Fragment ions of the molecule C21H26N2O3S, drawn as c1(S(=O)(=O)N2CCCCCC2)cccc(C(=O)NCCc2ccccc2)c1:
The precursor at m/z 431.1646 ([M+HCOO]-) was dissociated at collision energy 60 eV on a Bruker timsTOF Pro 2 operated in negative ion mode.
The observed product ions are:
63.965|53 / 64.971|69 <HO2S-> / 162.060|999 <C6H12NO2S-> / 196.008|37 <C8H6NO3S->
